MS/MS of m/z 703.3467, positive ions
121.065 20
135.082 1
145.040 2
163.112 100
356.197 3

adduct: [2M+H]+
neutral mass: 351.1695
formula: C19H21N5O2
fragments: 163.112 C11H15O+, 121.065 C8H9O+
groups: amide, methoxy, benzene ring
smiles: COc1ccc(C(NC(=O)c2cccc(-n3cnnn3)c2)C(C)C)cc1
instrument: Bruker timsTOF Pro 2
collision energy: 60 eV
ccs: 258.1
